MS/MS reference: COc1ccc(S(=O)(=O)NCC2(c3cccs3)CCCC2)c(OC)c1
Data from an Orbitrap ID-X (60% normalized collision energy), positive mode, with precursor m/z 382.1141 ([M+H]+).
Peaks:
abundant [above 30% of base peak] | 97.0103
less abundant [5-30%] | 153.0545 / 125.0595 / 122.0360 / 81.0695 / 109.0645 / 95.0488
low abundance [below 5%] | 201.0219 / 79.0539 / 94.0410 / 67.0539 / 105.0332 / 123.0261 / 110.0359
